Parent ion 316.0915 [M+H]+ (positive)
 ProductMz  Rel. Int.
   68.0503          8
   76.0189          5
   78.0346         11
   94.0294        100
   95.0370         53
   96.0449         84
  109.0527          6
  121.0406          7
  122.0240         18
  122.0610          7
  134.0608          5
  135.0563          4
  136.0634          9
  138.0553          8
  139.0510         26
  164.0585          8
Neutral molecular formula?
C13H12F3N3O3
Fragment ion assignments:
122.0240 C6H4NO2+; 96.0449 C5H6NO+; 95.0370 C5H5NO+
Total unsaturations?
8
Which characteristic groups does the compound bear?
amide; pyridine; trifluoromethyl
Structure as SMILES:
CC(C)(NC(=O)c1cncc(O)c1)c1cc(C(F)(F)F)on1
Instrument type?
Bruker timsTOF Pro 2
Energy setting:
60 eV
Collision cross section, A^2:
178.7
